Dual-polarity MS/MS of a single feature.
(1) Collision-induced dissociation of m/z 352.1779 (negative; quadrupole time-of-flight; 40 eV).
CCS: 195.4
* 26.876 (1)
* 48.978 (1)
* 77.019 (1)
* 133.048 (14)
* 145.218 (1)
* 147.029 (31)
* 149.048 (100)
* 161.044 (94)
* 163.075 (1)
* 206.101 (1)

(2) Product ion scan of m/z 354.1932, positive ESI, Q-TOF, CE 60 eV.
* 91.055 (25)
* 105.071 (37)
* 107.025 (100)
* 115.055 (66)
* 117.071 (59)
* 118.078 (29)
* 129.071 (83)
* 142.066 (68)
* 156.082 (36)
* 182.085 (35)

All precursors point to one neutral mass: 353.1852 from 352.1779 as [M-H]-; 353.1859 from 354.1932 as [M+H]+.
Which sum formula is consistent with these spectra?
C19H23N5O2
Determine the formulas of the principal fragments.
from the [M-H]- precursor, 149.048 C6H5N4O-, 147.029 C6H3N4O-
What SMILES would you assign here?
Cc1cccc(C(CNc2ncnc3onc(C)c23)N2CCOCC2)c1
